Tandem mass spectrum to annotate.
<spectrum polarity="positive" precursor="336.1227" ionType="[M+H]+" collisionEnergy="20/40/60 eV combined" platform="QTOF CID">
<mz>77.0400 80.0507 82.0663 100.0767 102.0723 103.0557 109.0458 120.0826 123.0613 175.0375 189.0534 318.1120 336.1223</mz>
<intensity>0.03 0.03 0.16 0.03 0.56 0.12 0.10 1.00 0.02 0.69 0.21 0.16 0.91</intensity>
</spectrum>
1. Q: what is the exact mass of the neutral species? 335.1145
2. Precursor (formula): C15H18F4NO3+
3. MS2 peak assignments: 318.1120 C15H16F4NO2+, 120.0826 C5H11FNO+, 103.0557 C5H8FO+, 102.0723 C5H9FN+, 82.0663 C5H8N+
4. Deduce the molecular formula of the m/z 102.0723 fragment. C5H9FN+
5. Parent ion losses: H2O (water) to 318.1120
6. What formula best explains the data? C15H17F4NO3
7. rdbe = 6
8. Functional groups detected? amide; alcohol; benzene ring; pyrrolidine; trifluoromethyl
9. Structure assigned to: 1-[(2S,4S)-4-fluoro-2-(hydroxymethyl)pyrrolidin-1-yl]-3-[4-(trifluoromethoxy)phenyl]propan-1-one
10. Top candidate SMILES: O=C(CCc1ccc(OC(F)(F)F)cc1)N1CC(F)CC1CO
